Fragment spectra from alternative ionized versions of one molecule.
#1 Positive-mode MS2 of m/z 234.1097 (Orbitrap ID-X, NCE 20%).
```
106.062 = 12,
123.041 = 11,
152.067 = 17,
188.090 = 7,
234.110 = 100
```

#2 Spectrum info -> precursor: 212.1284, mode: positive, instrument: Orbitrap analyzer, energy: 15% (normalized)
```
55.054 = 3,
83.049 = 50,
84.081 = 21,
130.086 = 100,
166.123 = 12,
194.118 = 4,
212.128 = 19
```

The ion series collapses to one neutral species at 211.1205 from 234.1097 as [M+Na]+, 211.1211 from 212.1284 as [M+H]+.
FORMULA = C11H17NO3
FRAGMENTS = from the [M+H]+ precursor, 194.118 C11H16NO2+, 166.123 C10H16NO+, 130.086 C6H12NO2+, 84.081 C5H10N+, 83.049 C5H7O+
SMILES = CC1CC1C(=O)N1CCCCC1C(=O)O
